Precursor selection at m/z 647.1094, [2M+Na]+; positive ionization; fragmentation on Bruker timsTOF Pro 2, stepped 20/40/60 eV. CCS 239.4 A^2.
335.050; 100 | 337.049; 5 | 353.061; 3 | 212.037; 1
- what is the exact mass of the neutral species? 312.0602
- Molecular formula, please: C13H16N2O3S2
- Assign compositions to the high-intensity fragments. 335.050 C13H16N2NaO3S2+
- Connectivity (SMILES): CCOC(=O)C(CC)Sc1nnc(-c2sccc2C)o1
